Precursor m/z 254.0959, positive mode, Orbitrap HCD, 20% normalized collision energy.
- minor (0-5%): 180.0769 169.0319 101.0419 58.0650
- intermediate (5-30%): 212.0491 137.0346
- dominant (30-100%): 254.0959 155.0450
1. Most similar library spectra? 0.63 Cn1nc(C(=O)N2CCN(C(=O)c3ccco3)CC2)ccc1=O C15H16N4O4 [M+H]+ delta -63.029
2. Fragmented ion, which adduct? [M+H]+
3. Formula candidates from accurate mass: C11H15N3O2S (+0.5 ppm), C19H11N (-2.1 ppm), C6H16ClN7S (+3.9 ppm), C8H16FN3O3S (-4.0 ppm); 9 CHNOPSFCl formulas within 5 ppm
4. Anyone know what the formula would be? C11H15N3O2S
5. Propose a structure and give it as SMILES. CC1CSCCN1C(=O)c1cc2n(n1)CCO2
